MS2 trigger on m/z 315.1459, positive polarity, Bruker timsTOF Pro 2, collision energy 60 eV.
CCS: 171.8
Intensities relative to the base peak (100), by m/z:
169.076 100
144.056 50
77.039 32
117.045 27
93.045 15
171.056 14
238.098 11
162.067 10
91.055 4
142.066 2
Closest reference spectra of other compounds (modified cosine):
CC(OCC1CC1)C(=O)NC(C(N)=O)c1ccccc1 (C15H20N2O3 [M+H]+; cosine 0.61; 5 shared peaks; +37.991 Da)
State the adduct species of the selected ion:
[M+H]+
Which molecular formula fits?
C16H18N4O3
What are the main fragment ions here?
144.056 C8H6N3+; 93.045 C5H5N2+; 77.039 C6H5+
Structural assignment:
COC1CC(C(N)=O)N(c2nccc(Oc3ccccc3)n2)C1
